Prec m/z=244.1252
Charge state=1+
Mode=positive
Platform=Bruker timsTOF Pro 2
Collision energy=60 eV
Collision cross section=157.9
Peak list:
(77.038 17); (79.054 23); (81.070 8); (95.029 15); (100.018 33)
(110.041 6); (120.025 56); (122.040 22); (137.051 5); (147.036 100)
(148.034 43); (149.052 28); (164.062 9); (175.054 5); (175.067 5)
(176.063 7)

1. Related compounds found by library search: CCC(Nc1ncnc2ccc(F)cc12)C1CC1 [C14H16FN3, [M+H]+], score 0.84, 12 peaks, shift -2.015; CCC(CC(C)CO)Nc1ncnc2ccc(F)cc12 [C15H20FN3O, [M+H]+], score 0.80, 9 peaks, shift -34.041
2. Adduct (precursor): [M+H]+
3. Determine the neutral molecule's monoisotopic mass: 243.1172
4. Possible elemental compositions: C11H15F2N3O (-1.6 ppm), C14H14FN3 (+3.1 ppm), C6H18FN5O2S (+5.8 ppm), C8H16F3N3O2 (-6.3 ppm); 7 CHNOPSFCl formulas within 10 ppm
5. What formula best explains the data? C14H14FN3
6. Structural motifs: benzene ring; pyrimidine; aryl fluoride
7. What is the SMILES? c1(NC2C3CCCC32)ncnc2ccc(F)cc12
